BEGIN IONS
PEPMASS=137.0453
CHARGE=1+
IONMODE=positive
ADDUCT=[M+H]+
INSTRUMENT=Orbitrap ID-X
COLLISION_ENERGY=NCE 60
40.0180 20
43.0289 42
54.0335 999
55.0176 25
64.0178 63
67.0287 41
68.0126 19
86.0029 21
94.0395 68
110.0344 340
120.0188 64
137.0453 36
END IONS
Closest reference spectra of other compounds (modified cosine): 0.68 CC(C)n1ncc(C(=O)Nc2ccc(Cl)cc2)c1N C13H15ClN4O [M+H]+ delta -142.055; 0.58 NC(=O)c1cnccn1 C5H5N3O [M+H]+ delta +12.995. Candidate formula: C5H4N4O. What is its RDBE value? 6.
